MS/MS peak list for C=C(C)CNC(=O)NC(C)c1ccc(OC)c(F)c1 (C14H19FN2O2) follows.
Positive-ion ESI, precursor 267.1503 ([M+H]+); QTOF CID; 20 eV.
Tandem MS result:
72.081	9	C4H10N+
115.087	41	C5H11N2O+
153.072	100	C9H10FO+
267.152	4	C14H20FN2O2+
